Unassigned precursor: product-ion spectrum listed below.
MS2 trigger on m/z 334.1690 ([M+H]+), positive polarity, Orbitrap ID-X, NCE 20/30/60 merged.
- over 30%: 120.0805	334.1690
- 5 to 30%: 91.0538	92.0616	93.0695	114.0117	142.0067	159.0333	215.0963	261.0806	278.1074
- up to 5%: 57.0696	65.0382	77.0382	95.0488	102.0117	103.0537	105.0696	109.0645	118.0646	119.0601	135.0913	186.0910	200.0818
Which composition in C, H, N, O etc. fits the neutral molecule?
C16H23N5OS
Enter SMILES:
Cc1ccc(CNn2cnnc2SCC(=O)NC(C)(C)C)cc1
